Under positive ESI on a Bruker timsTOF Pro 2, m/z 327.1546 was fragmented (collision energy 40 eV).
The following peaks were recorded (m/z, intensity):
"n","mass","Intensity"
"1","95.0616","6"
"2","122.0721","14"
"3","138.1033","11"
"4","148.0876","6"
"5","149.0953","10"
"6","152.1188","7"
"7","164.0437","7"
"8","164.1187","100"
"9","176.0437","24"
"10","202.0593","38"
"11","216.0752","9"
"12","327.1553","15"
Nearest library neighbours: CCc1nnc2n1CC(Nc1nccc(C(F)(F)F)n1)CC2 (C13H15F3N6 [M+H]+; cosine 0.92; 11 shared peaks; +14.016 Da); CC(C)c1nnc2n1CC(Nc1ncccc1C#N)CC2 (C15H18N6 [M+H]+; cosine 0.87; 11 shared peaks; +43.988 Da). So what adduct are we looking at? [M+H]+. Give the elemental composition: C14H17F3N6. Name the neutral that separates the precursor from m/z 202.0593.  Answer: C6H11N3. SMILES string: CC(C)c1nnc2n1CC(Nc1nccc(C(F)(F)F)n1)CC2. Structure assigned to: N-[3-(propan-2-yl)-5H,6H,7H,8H-[1,2,4]triazolo[4,3-a]pyridin-6-yl]-4-(trifluoromethyl)pyrimidin-2-amine.
